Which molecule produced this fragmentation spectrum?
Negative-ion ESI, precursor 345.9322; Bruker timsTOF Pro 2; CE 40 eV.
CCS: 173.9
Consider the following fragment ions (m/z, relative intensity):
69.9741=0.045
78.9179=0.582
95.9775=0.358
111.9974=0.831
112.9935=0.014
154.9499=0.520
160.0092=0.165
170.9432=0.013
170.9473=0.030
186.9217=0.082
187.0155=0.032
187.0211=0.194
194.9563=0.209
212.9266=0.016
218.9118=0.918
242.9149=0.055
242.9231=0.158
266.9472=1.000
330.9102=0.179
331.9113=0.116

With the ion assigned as [M-H]-, the free molecule has mass 345.9322 + 1.0073 = 346.9395.
Elemental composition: C10H10BrN3O2S2, -0.9 ppm, RDBE 7.
The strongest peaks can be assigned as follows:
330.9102 C9H6BrN3O2S2-, loss of a methyl radical (CH3)
218.9118 C6H4BrO2S-, loss of C4H5N3S
154.9499 C6H4Br-, loss of C4H5N3O2S2
111.9974 C3H2N3S-, loss of C7H7BrO2S
95.9775 C3N2S-, loss of C7H9BrNO2S
78.9179 Br-, loss of C10H9N3O2S2; bromide
Proposed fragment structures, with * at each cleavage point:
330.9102 *Sc1c[nH]nc1NS(=O)(=O)c1ccc(Br)cc1
218.9118 *S(=O)(=O)c1ccc(Br)cc1
154.9499 *c1ccc(Br)cc1
111.9974 *Nc1n[nH]cc1S*
ID: CSc1c[nH]nc1NS(=O)(=O)c1ccc(Br)cc1  FORMULA: C10H10BrN3O2S2
